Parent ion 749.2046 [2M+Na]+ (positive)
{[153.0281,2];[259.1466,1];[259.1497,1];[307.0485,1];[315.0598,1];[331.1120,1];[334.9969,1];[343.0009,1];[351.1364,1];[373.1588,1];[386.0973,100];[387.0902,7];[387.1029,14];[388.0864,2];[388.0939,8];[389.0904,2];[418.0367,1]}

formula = C17H21N3O2S2
smiles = C=CCNC(=O)CSc1nc2sc3c(c2c(=O)n1CCC)CCC3
instrument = Bruker timsTOF Pro 2
collision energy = 60 eV
ccs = 260.6
